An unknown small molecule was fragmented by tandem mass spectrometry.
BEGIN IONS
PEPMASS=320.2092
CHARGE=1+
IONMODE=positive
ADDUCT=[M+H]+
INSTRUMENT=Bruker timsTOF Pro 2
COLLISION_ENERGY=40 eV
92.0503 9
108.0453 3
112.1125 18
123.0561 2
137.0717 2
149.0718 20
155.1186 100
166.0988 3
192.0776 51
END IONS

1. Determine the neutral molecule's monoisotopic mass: 319.2008
2. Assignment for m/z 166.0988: C8H12N3O+
3. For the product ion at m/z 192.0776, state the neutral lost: C7H16N2
4. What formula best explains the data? C16H25N5O2
5. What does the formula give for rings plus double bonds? 7
6. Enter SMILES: C1(NC(=O)N2CCc3c(ncn(C)c3=O)C2)CCC(N(C)C)C1
